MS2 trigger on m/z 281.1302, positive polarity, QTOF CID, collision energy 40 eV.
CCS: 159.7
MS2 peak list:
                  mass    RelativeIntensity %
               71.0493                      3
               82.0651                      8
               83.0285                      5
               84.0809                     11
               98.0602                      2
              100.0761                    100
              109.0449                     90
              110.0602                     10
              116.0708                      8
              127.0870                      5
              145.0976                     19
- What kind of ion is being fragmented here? [M+H]+
- Calculate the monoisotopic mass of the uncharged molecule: 280.1223
- Ion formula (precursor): C14H18FN2O3+
- What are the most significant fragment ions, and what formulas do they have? 145.0976 C6H13N2O2+; 109.0449 C7H6F+; 100.0761 C5H10NO+
- Ion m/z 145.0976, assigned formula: C6H13N2O2+
- Neutral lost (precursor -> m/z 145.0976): C8H5FO
- Key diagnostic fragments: 109.0449 = fluorobenzyl, 84.0809 = tetrahydropyridinium (piperidine type)
- Formula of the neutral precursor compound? C14H17FN2O3
- Count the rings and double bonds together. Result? 7
- Groups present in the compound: amide; alcohol; benzene ring; piperidine; aryl fluoride
- Structure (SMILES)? NC(=O)C1(O)CCCN(C(=O)Cc2cccc(F)c2)C1
- Substance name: 1-[2-(3-fluorophenyl)acetyl]-3-hydroxypiperidine-3-carboxamide
